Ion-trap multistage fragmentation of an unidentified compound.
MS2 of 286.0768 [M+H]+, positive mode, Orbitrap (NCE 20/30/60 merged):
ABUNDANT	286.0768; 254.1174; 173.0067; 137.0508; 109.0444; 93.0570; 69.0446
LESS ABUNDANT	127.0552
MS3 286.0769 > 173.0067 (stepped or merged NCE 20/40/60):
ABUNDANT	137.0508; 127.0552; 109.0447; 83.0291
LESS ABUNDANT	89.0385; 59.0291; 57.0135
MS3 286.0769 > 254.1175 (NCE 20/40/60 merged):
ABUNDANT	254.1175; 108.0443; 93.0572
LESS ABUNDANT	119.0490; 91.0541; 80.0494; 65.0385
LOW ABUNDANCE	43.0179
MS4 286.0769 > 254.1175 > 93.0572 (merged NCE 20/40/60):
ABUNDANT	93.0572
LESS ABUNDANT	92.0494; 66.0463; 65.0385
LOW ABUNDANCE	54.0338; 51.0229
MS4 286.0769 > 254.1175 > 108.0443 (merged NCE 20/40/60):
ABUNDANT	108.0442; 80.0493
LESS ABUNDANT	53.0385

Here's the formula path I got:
C10H13FN5O2S+ -(C3H7N5)-> C7H6FO2S+
formula	C10H12FN5O2S
smiles	n1nn(C)nc1CNS(=O)(=O)c1ccc(C)c(F)c1
